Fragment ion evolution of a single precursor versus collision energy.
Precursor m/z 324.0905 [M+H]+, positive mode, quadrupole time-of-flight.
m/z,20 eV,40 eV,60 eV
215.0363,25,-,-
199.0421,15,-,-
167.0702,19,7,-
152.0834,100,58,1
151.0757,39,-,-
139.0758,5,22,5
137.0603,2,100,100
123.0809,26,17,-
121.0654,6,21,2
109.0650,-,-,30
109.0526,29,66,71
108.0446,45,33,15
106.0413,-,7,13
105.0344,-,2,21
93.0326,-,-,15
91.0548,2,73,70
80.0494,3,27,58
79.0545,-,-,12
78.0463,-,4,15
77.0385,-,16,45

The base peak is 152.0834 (C9H12O2+) when the collision energy is low and 137.0603 (C8H9O2+) when it is high.
FRAGMENTS: 215.0363 C9H11O4S+; 199.0421 C9H11O3S+; 152.0834 C9H12O2+; 151.0757 C9H11O2+; 139.0758 C8H11O2+; 137.0603 C8H9O2+; 123.0809 C8H11O+; 121.0654 C8H9O+
FORMULA: C15H17NO5S
SMILES: c1(OC)cc(S(=O)(=O)Nc2ccccc2O)c(OC)cc1C
